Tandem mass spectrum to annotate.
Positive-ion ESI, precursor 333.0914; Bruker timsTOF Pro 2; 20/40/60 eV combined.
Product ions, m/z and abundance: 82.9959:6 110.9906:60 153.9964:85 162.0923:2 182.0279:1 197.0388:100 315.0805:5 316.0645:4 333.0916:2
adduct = [M+H]+
precursor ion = C16H17N2O4S+
formula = C16H16N2O4S
rdbe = 10
groups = amide, alcohol, benzene ring, thiophene
smiles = NC(=O)c1ccc(C(=O)N2CCOc3ccccc3C2CO)s1
name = 5-[5-(hydroxymethyl)-2,3,4,5-tetrahydro-1,4-benzoxazepine-4-carbonyl]thiophene-2-carboxamide
